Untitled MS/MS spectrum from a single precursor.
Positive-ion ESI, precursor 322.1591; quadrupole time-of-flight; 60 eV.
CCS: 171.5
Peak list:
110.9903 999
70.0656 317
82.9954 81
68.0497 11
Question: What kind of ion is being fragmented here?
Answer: [M+H]+
Question: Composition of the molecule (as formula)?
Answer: C16H23N3O2S
Question: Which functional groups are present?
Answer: amide; secondary amine; piperidine; pyrrolidine; thiophene
Question: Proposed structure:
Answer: O=C(NCC1CCCN(C(=O)c2ccsc2)C1)C1CCCN1
